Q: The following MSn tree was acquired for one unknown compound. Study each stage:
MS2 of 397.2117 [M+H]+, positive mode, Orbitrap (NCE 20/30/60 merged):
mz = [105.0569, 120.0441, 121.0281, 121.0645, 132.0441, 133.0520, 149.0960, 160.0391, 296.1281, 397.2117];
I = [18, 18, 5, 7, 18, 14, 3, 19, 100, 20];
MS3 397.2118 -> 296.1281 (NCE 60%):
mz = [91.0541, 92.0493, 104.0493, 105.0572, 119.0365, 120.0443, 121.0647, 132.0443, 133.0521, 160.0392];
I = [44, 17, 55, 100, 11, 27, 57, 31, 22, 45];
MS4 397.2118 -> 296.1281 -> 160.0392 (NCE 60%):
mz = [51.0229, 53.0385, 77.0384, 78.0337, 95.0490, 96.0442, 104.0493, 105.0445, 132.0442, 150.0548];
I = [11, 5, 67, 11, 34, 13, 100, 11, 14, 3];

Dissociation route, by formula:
C23H29N2O4+ -(C5H11NO)-> C18H18NO3+ -(C9H12O)-> C9H6NO2+
- Provide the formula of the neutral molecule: C23H28N2O4
- Structure, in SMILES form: c1ccc(C(C)C)c(OCC(=O)Nc2ccc(C(=O)NCC3CCCO3)cc2)c1
